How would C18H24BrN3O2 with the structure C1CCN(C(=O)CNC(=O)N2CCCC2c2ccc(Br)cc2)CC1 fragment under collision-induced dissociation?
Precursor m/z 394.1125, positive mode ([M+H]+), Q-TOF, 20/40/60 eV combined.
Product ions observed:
{"mz": [86.097, 115.055, 129.070, 130.078, 143.118, 169.097, 208.996, 226.023, 252.002, 309.024], "abundance": [55, 8, 44, 100, 8, 36, 19, 7, 35, 57]}
